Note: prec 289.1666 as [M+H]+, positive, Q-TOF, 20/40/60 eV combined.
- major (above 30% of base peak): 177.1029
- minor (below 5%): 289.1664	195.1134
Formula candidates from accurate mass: C15H20N4O2 (+2.4 ppm), C14H24O6 (+7.1 ppm), C8H17FN10O (+7.8 ppm), C12H24N4O2S (-9.3 ppm); 15 CHNOPSFCl formulas within 10 ppm. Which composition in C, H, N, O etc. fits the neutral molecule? C15H20N4O2. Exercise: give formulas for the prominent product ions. 177.1029 C10H13N2O+. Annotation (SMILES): Cc1cc(CNC(=O)c2cc(C3CCCCC3)n[nH]2)on1.
